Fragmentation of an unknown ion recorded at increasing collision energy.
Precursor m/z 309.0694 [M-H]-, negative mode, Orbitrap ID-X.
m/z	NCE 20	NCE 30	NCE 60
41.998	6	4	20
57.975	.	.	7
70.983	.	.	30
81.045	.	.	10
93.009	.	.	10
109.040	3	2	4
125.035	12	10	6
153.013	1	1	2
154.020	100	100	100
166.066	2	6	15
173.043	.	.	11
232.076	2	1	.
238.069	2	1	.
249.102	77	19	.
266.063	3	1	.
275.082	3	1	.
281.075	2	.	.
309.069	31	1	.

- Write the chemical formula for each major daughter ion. 173.043 C11H9S-; 154.020 C6H6N2OS-; 41.998 CNO-
- Anyone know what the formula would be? C17H14N2O2S
- Translate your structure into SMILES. Cc1cc(=O)nc(SCC(=O)c2cccc3ccccc23)[nH]1
